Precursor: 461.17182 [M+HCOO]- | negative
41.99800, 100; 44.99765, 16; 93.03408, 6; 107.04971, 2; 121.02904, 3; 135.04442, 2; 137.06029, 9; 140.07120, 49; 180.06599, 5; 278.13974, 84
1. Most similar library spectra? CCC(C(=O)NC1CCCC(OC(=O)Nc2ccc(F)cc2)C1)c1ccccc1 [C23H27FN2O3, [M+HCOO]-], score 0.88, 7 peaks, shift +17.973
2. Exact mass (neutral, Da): 416.1748
3. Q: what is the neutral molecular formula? C22H25FN2O5
4. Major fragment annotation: 278.13974 C15H20NO4-; 140.07120 C7H10NO2-; 41.99800 CNO-
5. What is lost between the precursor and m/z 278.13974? C8H6FNO3
6. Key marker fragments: 41.99800 = cyanate
7. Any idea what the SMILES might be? COc1ccc(C(=O)NC2CCCC(OC(=O)Nc3ccc(F)cc3)C2)c(OC)c1
8. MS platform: Orbitrap ID-X
9. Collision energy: NCE 60
